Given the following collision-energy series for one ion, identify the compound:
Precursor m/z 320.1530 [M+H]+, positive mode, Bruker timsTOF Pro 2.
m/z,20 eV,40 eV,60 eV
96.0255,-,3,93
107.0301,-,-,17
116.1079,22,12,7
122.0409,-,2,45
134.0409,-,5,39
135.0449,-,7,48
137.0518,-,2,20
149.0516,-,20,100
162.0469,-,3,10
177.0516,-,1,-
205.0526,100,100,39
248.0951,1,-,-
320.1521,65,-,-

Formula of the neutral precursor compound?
C15H18FN5O2
Structure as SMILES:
C1(CC)COCCN1C(=O)Nc1ccn(-c2ncccc2F)n1
